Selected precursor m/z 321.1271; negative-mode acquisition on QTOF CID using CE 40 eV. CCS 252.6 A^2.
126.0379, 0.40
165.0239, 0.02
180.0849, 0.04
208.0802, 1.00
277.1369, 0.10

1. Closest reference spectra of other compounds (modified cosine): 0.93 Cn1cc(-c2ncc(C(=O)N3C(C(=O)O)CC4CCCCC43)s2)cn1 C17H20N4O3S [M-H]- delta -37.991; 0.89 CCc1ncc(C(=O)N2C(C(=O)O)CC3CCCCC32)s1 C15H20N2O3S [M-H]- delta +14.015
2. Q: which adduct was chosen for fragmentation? [M-H]-
3. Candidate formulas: C16H22N2O3S (-2.3 ppm), C13H24Cl2N4O (+5.2 ppm), C14H21F3N2OS (+5.3 ppm); 44 CHNOPSFCl formulas within 10 ppm
4. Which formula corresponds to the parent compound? C16H22N2O3S
5. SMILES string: CCCc1ncc(C(=O)N2C(C(=O)O)CC3CCCCC32)s1
